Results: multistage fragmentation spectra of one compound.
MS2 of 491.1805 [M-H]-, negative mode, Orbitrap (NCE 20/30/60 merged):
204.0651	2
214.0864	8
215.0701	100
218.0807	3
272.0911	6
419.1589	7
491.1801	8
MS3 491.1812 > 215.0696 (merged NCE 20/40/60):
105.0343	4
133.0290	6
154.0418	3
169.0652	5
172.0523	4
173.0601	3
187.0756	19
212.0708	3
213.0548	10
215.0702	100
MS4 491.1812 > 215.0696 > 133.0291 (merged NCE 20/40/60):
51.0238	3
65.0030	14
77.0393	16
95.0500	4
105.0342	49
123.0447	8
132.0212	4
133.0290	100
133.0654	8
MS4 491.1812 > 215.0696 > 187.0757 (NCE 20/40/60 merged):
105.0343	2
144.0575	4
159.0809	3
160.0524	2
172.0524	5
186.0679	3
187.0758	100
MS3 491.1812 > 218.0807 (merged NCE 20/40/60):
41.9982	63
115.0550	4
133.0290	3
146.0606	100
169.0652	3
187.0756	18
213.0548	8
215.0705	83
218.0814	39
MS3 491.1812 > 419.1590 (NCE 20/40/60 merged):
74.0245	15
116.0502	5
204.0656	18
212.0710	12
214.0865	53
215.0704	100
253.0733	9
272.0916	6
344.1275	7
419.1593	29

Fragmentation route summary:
C27H27N2O7- -(C15H15NO4)-> C12H12NO3-
C27H27N2O7- -(C3H4O2)-> C24H23N2O5-
formula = C27H28N2O7
smiles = Cc1cc(OCC(=O)NC(Cc2ccccc2)C(=O)NCCC(=O)O)c2c3c(c(=O)oc2c1)CCC3
name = EiM07-17368
